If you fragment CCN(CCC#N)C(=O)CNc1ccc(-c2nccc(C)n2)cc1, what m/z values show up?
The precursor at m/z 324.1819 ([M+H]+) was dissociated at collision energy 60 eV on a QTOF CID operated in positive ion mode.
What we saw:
idx,m/z,Height,annotation
1,103.0421,0.16,C7H5N+
2,104.0498,0.14,C7H6N+
3,118.0532,0.11,
4,129.0471,0.22,
5,130.0656,0.14,
6,131.0610,0.27,
7,155.0610,0.20,C10H7N2+
8,158.0837,0.11,C10H10N2+
9,169.0765,0.57,C11H9N2+
10,170.0812,0.57,
11,171.0913,0.56,C11H11N2+
12,182.0825,0.23,C12H10N2+
13,183.0802,0.21,
14,185.0951,0.11,
15,197.0952,0.20,
16,198.1030,1.00,C12H12N3+
CCS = 177.2
